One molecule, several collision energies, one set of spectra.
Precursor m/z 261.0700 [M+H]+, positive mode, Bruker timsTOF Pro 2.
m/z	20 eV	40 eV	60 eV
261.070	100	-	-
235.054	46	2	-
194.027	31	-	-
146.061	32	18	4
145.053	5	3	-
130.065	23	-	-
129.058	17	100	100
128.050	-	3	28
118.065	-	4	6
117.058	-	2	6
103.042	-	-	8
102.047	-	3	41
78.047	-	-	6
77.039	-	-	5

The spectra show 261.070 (C13H13N2O2S+) as the strongest signal at low energy, with 129.058 (C9H7N+) taking its place at high energy.
fragments	235.054 C11H11N2O2S+; 194.027 C9H8NO2S+; 130.065 C9H8N+; 129.058 C9H7N+; 128.050 C9H6N+
formula	C13H12N2O2S
smiles	C#CCN(C)S(=O)(=O)c1cccc2cnccc12
